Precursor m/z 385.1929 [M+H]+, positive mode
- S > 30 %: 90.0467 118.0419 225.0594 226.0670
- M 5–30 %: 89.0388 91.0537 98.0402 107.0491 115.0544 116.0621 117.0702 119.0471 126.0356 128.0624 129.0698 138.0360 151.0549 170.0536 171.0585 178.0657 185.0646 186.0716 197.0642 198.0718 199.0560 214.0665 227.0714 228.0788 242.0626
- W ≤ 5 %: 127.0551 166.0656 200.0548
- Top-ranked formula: C22H25FN2O3
- Looking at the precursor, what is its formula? C22H26FN2O3+
- Fragment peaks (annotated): 226.0670 C14H9FNO+; 225.0594 C14H8FNO+; 198.0718 C13H9FN+; 118.0419 C8H6O+; 90.0467 C7H6+
- Canonical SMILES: O1CCN(Cc2ccc(C(=O)Nc3cc(F)ccc3OCC3CC3)cc2)CC1
- Instrument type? Bruker timsTOF Pro 2
- Energy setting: 60 eV
- CCS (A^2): 207.1
